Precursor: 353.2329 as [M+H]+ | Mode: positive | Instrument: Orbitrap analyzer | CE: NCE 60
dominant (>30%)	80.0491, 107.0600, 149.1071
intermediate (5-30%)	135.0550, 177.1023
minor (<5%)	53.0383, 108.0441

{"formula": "C21H28N4O", "smiles": "CCCn1ncc(C(=O)NCC2CCN(c3ccccc3)C2)c1C1CC1"}
